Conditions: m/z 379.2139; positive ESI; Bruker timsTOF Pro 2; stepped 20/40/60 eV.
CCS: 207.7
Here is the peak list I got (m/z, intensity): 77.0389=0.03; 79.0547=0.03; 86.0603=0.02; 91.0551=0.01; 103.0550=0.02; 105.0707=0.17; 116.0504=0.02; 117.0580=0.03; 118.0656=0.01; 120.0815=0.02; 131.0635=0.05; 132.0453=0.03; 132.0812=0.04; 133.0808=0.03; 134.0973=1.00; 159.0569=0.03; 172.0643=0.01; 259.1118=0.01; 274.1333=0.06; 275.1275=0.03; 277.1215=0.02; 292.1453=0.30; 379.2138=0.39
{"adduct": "[M+H]+", "precursor_ion": "C22H27N4O2+", "fragments": "292.1453 C18H18N3O+; 274.1333 C18H16N3+; 134.0973 C9H12N+; 132.0812 C9H10N+; 105.0707 C8H9+", "neutral_losses": "C4H9NO (morpholine) to 292.1453", "formula": "C22H26N4O2", "smiles": "Cc1cccc(C)c1NCc1nc(-c2ccc(CN3CCOCC3)cc2)no1"}
